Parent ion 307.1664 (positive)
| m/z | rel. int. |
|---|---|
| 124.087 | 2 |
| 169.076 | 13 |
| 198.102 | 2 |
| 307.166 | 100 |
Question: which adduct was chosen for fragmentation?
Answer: [M+H]+
Question: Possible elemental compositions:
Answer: C17H18N6 (-0.6 ppm), C15H27ClO4 (-2.2 ppm), C14H27FN2S2 (-2.8 ppm); 12 CHNOPSFCl formulas within 5 ppm
Question: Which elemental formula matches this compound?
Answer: C17H18N6
Question: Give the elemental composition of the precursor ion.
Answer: C17H19N6+
Question: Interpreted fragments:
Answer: 169.076 C11H9N2+
Question: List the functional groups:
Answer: tertiary amine, benzene ring, pyrimidine
Question: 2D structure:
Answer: c1ncc(-c2ccc(CN3CC(Cn4cncn4)C3)cc2)cn1
Question: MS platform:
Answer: Orbitrap ID-X
Question: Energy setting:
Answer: 15% (normalized)
